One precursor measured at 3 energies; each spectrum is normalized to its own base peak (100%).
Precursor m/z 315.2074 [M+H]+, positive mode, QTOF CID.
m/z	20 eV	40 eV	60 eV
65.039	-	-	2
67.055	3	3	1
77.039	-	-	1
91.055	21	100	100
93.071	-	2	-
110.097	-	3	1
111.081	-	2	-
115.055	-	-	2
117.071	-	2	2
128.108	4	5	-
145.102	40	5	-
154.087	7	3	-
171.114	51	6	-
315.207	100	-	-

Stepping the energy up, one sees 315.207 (C19H27N2O2+) lose its lead to 91.055 (C7H7+).
Question: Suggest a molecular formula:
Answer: C19H26N2O2
Question: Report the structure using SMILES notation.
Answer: C1CC(C(NC(=O)N2CCC3(CCOC3)C2)c2ccccc2)C1
